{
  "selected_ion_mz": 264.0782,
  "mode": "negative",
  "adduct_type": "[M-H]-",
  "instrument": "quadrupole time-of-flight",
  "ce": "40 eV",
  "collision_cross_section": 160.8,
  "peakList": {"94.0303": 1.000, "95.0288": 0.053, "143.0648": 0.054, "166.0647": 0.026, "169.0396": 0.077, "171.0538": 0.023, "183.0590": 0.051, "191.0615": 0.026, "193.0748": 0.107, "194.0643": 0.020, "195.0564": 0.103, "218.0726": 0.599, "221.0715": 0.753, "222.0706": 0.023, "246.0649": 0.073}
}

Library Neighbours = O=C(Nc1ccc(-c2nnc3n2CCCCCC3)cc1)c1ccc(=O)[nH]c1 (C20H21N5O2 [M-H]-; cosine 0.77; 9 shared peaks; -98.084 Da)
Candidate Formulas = C8H16F4NO2P (0.0 ppm), C15H11N3O2 (+1.3 ppm), C9H17Cl2N5 (-2.4 ppm); 23 CHNOPSFCl formulas within 10 ppm
Formula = C15H11N3O2
Fragments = 218.0726 C14H8N3-; 169.0396 C10H5N2O-; 94.0303 C5H4NO-
Smiles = O=C(Nc1cnc2ccccc2c1)c1ccc(O)nc1
